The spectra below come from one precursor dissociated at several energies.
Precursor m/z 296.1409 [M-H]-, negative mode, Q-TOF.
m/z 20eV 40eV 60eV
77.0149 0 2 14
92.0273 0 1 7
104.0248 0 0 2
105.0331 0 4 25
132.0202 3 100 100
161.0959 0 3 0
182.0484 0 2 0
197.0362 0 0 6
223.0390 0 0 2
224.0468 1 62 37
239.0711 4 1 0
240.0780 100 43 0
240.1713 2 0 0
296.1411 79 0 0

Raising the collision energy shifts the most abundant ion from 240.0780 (C13H10N3O2-) to 132.0202 (C6H2N3O-).
- Identify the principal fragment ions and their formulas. 240.0780 C13H10N3O2-; 224.0468 C12H6N3O2-; 132.0202 C6H2N3O-; 105.0331 C7H5O-
- Which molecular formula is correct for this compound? C17H19N3O2
- Which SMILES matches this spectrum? COc1cccc(C(=O)Nc2cc(C#N)cn2C(C)(C)C)c1
